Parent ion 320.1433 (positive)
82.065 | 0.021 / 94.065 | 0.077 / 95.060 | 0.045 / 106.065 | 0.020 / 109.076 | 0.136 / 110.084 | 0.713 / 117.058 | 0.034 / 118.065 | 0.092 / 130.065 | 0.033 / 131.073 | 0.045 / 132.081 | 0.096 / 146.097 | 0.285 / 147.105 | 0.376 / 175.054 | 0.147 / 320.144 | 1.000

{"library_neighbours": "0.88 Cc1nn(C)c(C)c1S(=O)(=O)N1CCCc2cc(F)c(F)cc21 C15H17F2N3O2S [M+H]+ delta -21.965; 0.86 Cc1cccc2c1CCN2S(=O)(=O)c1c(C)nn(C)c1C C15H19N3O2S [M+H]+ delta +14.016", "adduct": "[M+H]+", "formula": "C16H21N3O2S", "precursor_ion": "C16H22N3O2S+", "fragments": "147.105 C10H13N+, 146.097 C10H12N+, 132.081 C9H10N+, 131.073 C9H9N+, 118.065 C8H8N+, 110.084 C6H10N2+, 109.076 C6H9N2+, 94.065 C6H8N+", "smiles": "c1(C)c(S(=O)(=O)N2CC(C)Cc3ccccc32)c(C)nn1C", "instrument": "Bruker timsTOF Pro 2", "collision_energy": "stepped 20/40/60 eV", "ccs": "169.9"}
